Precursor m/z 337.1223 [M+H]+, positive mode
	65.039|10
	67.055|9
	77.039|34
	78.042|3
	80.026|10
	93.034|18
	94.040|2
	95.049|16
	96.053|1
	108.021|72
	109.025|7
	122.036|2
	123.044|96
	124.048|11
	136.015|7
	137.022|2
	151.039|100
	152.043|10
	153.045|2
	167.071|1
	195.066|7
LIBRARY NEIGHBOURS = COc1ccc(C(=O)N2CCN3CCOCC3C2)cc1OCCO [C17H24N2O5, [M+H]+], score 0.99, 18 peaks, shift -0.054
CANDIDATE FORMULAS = C16H17F5O2 (+0.5 ppm), C16H20N2O4S (+1.9 ppm), C13H21F5O2S (-9.6 ppm); 78 CHNOPSFCl formulas within 10 ppm
FORMULA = C16H20N2O4S
DIAGNOSTIC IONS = 77.039 = phenyl
RDBE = 8
SMILES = CCc1nc(NC(=O)c2ccc(OC)c(OCCO)c2)sc1C
INSTRUMENT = Bruker timsTOF Pro 2
COLLISION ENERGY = 60 eV
CCS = 184.4
